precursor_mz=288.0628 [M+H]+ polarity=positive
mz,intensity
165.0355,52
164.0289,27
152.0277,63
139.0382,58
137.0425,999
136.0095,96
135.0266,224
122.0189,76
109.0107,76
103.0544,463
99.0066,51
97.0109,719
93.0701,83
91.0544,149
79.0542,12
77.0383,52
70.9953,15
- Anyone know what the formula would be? C14H13N3S2
- Molecular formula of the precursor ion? C14H14N3S2+
- Which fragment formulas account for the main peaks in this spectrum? 165.0355 C7H7N3S+; 152.0277 C6H6N3S+; 137.0425 C8H9S+; 136.0095 C6H4N2S+; 135.0266 C8H7S+; 122.0189 C7H6S+; 109.0107 C6H5S+; 97.0109 C5H5S+
- Anyone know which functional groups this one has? thiophene; pyrimidine
- What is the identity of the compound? N-[cyclopropyl(thiophen-2-yl)methyl]thieno[2,3-d]pyrimidin-4-amine
- Top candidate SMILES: c1csc(C(Nc2ncnc3sccc23)C2CC2)c1
- Instrument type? Bruker timsTOF Pro 2
- Collision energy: 40 eV
- Collision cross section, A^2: 167.0
